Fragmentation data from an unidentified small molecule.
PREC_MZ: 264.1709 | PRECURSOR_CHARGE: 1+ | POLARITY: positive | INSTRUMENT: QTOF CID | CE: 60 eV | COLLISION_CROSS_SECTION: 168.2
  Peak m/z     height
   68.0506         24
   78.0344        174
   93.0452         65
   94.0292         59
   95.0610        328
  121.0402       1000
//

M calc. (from [M+H]+): 264.1709 - 1.0073 = 263.1636 Da
Filtering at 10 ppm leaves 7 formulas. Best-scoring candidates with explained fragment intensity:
C14H21N3O2 +0.9 ppm, 100%
C7H21N9S -1.7 ppm, 86%
C11H22FN3O3 -3.4 ppm, 93%
Scoring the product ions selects C14H21N3O2 (mass error +0.9 ppm, RDBE 6).
Fragment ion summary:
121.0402 C6H5N2O+, loss of C8H17NO
95.0610 C5H7N2+, loss of C9H15NO2
94.0292 C5H4NO+, loss of C9H18N2O
93.0452 C5H5N2+, loss of C9H17NO2
78.0344 C5H4N+, loss of C9H18N2O2
Matched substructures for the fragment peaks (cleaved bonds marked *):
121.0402 *C(=O)Nc1cccnc1
95.0610 *Nc1cccnc1
93.0452 *Nc1cccnc1
78.0344 *c1cccnc1
What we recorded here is 3-{[(2R,3R)-2-(propan-2-yl)oxolan-3-yl]methyl}-1-(pyridin-3-yl)urea, with formula C14H21N3O2 and SMILES CC(C)C1OCCC1CNC(=O)Nc1cccnc1.
